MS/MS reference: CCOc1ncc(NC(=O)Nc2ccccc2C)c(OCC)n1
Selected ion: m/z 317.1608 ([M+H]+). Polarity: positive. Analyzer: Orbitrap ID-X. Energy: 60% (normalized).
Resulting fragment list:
[128.045|100%, 154.025|69%, 83.024|23%, 129.070|22%, 136.998|13%, 55.029|9%, 73.039|7%, 108.081|7% "C7H10N+"]
